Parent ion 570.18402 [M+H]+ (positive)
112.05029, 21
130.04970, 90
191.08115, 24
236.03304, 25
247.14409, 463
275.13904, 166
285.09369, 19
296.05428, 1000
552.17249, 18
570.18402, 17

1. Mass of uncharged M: 569.1785
2. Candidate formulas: C26H30ClF6NO4 (0.0 ppm), C18H30F6N7O3PS (-0.9 ppm), C29H38Cl2FNOS2 (+2.0 ppm), C26H36ClN3O5S2 (-3.1 ppm), C26H27F4N3O7 (-3.1 ppm); 290 CHNOPSFCl formulas within 5 ppm
3. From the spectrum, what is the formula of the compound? C26H27F4N3O7
4. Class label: Hybrid peptides
5. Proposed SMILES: CC(NC(=O)C(=O)Nc1ccccc1C(C)(C)C)C(=O)NC(CC(=O)O)C(=O)COc1c(F)c(F)cc(F)c1F
6. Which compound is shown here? Emricasan
7. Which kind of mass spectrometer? Orbitrap ID-X
8. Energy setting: NCE 15%
